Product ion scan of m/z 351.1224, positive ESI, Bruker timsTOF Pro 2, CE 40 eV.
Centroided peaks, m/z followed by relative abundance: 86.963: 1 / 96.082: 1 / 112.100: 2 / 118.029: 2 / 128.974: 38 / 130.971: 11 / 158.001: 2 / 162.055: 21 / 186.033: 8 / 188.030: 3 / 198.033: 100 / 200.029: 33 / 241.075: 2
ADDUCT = [M+H]+
NEUTRAL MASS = 350.1146
PRECURSOR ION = C16H20ClN4O3+
FORMULA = C16H19ClN4O3
RDBE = 9
GROUPS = amide; tertiary amine; furan; aryl chloride
SMILES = O=C(c1ccoc1Cl)N1CCCN(Cc2noc(C3CC3)n2)CC1
NAME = 1-(2-chlorofuran-3-carbonyl)-4-[(5-cyclopropyl-1,2,4-oxadiazol-3-yl)methyl]-1,4-diazepane
